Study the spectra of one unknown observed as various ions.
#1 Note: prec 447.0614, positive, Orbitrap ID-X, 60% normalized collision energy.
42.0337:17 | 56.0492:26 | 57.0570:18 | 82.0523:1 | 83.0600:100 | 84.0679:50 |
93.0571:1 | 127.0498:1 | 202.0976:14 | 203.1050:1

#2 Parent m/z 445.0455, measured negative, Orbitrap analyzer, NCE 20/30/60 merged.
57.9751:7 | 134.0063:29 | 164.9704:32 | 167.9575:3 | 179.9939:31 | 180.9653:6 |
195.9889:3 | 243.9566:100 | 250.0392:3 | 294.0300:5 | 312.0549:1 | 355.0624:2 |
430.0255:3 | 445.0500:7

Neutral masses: 446.0541 from 447.0614 as [M+H]+, 446.0528 from 445.0455 as [M-H]-.
- What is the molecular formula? C19H18N4O3S3
- Label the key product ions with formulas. from the [M+H]+ precursor, 202.0976 C11H12N3O+, 84.0679 C4H8N2+, 83.0600 C4H7N2+
- Translate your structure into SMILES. CSc1nc2ccc(S(=O)(=O)Nc3c(C)n(C)n(-c4ccccc4)c3=O)cc2s1
